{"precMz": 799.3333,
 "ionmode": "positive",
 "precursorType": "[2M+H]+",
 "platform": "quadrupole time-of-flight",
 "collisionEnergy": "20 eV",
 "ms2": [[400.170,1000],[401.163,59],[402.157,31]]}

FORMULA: C21H25N3O3S
